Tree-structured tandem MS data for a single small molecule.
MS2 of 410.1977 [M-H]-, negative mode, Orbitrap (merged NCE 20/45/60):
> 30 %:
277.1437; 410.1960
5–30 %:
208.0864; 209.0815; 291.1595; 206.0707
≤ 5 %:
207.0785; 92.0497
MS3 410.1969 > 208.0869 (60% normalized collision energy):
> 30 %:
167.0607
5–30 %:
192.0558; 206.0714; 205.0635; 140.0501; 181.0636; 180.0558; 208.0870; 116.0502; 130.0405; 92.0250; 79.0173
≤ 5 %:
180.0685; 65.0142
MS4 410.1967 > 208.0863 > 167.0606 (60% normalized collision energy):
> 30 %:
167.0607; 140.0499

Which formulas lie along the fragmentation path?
C25H24N5O- -(C12H14N2O)-> C13H10N3-
1. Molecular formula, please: C25H25N5O
2. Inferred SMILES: O=C(Cn1cc(-c2ccccc2)c2ncnc(N3CCCCC3)c21)Nc1ccccc1
3. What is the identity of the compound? N-PHENYL-2-[7-PHENYL-4-(PIPERIDIN-1-YL)-5H-PYRROLO[3,2-D]PYRIMIDIN-5-YL]ACETAMIDE
